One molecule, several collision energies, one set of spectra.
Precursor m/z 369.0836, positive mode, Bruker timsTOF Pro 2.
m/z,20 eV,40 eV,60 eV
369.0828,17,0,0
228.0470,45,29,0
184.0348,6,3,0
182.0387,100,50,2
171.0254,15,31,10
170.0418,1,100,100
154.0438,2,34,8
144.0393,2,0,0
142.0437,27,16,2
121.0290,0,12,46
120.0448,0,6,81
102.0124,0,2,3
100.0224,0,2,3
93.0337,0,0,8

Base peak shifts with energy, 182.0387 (C7H8N3OS+) first, then 170.0418 (C8H6F2NO+) at the top of the ramp.
Adduct	[M+H]+
Fragments	228.0470 C10H8F2NO3+, 182.0387 C7H8N3OS+, 171.0254 C8H5F2O2+, 170.0418 C8H6F2NO+, 154.0438 C6H8N3S+, 142.0437 C5H8N3S+, 121.0290 C7H5O2+, 120.0448 C7H6NO+
Formula	C15H14F2N4O3S
Smiles	O=C(CSc1nncn1C1CC1)NC(=O)c1ccc(OC(F)F)cc1
